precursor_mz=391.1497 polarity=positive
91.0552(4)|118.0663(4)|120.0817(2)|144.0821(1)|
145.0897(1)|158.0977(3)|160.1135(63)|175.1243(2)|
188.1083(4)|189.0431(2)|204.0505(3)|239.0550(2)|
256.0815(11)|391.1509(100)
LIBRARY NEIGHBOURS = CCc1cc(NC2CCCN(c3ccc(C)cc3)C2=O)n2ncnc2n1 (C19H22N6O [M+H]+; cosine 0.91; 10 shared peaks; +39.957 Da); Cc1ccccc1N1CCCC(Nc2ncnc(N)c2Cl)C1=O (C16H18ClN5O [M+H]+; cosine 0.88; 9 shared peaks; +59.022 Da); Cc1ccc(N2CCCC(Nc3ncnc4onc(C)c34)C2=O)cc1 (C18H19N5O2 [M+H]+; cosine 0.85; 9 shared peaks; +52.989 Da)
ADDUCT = [M+H]+
CANDIDATE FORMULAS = C18H28FO4PS (-1.5 ppm), C18H17F3N6O (+2.1 ppm), C20H23FN2O3S (+2.8 ppm), C10H21F3N8O3S (+3.8 ppm), C14H26Cl2F2N4O2 (+6.0 ppm); 134 CHNOPSFCl formulas within 10 ppm
FORMULA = C18H17F3N6O
FRAGMENTS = 256.0815 C10H9F3N5+, 204.0505 C6H5F3N5+, 188.1083 C12H14NO+
RDBE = 12
SMILES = Cc1ccc(N2CCCC(Nc3cc(C(F)(F)F)nc4ncnn34)C2=O)cc1
INSTRUMENT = Bruker timsTOF Pro 2
COLLISION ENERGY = 20/40/60 eV combined
CCS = 195.2
